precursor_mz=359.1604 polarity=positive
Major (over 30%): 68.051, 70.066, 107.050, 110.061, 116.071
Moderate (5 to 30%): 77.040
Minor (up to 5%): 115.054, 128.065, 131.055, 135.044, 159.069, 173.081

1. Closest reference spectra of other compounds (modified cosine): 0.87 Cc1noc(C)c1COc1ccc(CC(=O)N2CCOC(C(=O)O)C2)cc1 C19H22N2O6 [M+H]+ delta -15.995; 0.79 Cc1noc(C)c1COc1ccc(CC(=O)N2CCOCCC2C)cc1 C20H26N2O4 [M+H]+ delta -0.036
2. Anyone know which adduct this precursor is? [M+H]+
3. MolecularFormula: C19H22N2O5
4. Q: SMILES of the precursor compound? Cc1noc(C)c1COc1ccc(CC(=O)N2CCCC2C(=O)O)cc1
5. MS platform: Bruker timsTOF Pro 2
6. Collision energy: 60 eV
7. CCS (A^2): 170.0
